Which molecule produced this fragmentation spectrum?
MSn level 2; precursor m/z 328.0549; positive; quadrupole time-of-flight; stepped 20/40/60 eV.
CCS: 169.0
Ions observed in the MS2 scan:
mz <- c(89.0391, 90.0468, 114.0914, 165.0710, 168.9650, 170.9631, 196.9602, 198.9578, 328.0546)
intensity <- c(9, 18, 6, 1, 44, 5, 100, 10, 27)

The [M+H]+ assignment implies a neutral mass of 328.0549 - 1.0073 = 327.0476 Da.
The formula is C14H18BrNO3 (+1.9 ppm, RDBE 6).
Here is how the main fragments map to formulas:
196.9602 C8H6BrO+, loss of C6H13NO2
168.9650 C7H6Br+, loss of C7H13NO3
114.0914 C6H12NO+, loss of C8H7BrO2
90.0468 C7H6+, loss of C7H13BrNO3
89.0391 C7H5+, loss of C7H14BrNO3
The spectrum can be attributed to [4-(3-bromo-5-methylbenzoyl)-5-methylmorpholin-2-yl]methanol, C14H18BrNO3, O=C(c1cc(C)cc(Br)c1)N1CC(CO)OCC1C.
